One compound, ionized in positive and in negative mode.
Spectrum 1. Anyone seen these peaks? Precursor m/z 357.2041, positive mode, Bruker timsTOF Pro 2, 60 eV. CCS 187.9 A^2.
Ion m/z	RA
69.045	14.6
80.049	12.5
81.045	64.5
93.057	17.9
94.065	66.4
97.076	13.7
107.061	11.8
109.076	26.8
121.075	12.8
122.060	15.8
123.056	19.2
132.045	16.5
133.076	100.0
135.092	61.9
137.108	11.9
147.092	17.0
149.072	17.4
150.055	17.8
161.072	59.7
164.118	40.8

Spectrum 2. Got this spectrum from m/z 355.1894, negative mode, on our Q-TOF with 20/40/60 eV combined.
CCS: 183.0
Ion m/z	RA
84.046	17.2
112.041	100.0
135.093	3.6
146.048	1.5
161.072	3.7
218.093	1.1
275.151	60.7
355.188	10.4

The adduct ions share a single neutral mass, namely 356.1968 from 357.2041 as [M+H]+, 356.1967 from 355.1894 as [M-H]-.
Q: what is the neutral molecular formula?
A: C18H24N6O2
Q: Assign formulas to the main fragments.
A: from the [M+H]+ precursor, 161.072 C9H9N2O+; 135.092 C8H11N2+; 133.076 C8H9N2+; 94.065 C6H8N+; 81.045 C4H5N2+
Q: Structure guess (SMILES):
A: Cc1c(C2C(C(=O)N(C)Cc3ncc[nH]3)CC(=O)N2C2CC2)cnn1C
